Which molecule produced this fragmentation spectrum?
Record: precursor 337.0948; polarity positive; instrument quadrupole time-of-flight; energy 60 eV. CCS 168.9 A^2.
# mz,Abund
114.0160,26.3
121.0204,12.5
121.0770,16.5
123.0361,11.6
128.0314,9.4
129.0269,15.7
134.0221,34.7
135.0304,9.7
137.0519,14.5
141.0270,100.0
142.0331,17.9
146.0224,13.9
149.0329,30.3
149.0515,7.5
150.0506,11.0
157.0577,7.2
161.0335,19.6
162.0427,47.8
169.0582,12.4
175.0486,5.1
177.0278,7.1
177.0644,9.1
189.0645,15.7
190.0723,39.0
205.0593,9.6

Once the [M+H]+ adduct is accounted for, M = 337.0948 - 1.0073 = 336.0875 Da.
Exam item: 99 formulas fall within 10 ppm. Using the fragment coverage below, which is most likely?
C12H15F3N4O2S +2.2 ppm, 100%
C15H9FN8O -2.4 ppm, 100%
C10H12N10O2S +2.9 ppm, 100%
Coverage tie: C12H15F3N4O2S and C15H9FN8O. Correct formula C12H15F3N4O2S, mass error +2.2 ppm, RDBE 6.
So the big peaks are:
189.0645 C8H8F3N2+, loss of C4H8N2O2S
177.0644 C7H8F3N2+, loss of C5H8N2O2S
175.0486 C7H6F3N2+, loss of C5H10N2O2S
157.0577 C7H7F2N2+, loss of C5H9FN2O2S
149.0515 C8H6FN2+, loss of C4H10F2N2O2S
146.0224 C6H3F3N+, loss of C6H13N3O2S
Solution: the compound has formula C12H15F3N4O2S and SMILES CCNc1ncc(S(=O)(=O)NCC(C)C#N)cc1C(F)(F)F.
